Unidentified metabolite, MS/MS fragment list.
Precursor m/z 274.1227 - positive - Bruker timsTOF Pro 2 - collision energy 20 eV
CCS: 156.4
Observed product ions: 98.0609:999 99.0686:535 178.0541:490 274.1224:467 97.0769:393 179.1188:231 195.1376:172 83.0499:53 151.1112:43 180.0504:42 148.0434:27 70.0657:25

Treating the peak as [M+H]+ leaves a neutral of 274.1227 - 1.0073 = 273.1154 Da.
Tolerance 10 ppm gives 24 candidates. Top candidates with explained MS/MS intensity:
C9H13F2N7O +1.7 ppm, 94%
C11H19N3O3S +2.6 ppm, 100%
C12H20NO4P +8.9 ppm, 86%
With C11H19N3O3S, the peak at m/z 195.1376 becomes C10H17N3O+; with C9H13F2N7O it stays unassigned.
Formula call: C11H19N3O3S | +2.6 ppm | RDBE 4
Product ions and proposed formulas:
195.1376 C10H17N3O+, loss of CH3O2S
179.1188 C10H15N2O+, loss of CH5NO2S
178.0541 C6H12NO3S+, loss of C5H8N2
99.0686 C5H9NO+, loss of C6H11N2O2S
98.0609 C5H8NO+, loss of C6H12N2O2S
97.0769 C5H9N2+, loss of C6H11NO3S
83.0499 C5H7O+, loss of C6H13N3O2S
Identification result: N-[(2R,3S)-2-(1-ethyl-1H-pyrazol-4-yl)oxan-3-yl]methanesulfonamide (C11H19N3O3S) with SMILES CCn1cc(C2OCCCC2NS(C)(=O)=O)cn1.
Closely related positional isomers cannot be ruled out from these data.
